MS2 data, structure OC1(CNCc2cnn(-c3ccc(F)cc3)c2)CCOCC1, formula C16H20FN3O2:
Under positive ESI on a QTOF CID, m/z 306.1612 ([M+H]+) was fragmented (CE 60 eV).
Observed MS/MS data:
175.0674; 27 "C10H8FN2+"
148.0566; 63
146.0406; 57 "C9H5FN+"
135.0492; 29
122.0408; 56
121.0458; 19
101.0397; 26
95.0300; 100 "C6H4F+"
Collision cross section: 181.4
